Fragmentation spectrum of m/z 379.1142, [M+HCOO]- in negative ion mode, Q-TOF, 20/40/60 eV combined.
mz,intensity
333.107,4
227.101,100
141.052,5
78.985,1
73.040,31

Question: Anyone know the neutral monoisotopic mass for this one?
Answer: 334.1163
Question: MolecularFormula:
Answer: C14H20F2N2O3S
Question: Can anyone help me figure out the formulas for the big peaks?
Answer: 333.107 C14H19F2N2O3S-; 227.101 C11H13F2N2O-; 73.040 C2H5N2O-
Question: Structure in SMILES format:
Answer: CC(CNC(=O)N(C)CCS(C)(=O)=O)c1ccc(F)c(F)c1
